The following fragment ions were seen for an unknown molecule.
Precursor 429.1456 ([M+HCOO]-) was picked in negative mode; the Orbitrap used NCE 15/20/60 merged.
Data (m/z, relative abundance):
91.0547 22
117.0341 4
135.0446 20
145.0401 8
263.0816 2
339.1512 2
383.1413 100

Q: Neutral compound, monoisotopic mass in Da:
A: 384.1485
Q: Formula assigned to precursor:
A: C22H22FN2O6-
Q: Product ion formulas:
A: 383.1413 C21H20FN2O4-; 135.0446 C8H7O2-; 117.0341 C8H5O-; 91.0547 C7H7-
Q: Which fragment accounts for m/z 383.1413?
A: C21H20FN2O4-
Q: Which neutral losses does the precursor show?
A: CH2O2 (formic acid from the adduct) to 383.1413
Q: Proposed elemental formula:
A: C21H21FN2O4
Q: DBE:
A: 12
Q: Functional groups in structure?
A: carboxylic acid, amide, benzene ring, piperidine, aryl fluoride
Q: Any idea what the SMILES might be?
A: O=C(Cc1cccc(C(=O)O)c1)NC1CCN(C(=O)c2ccccc2F)CC1
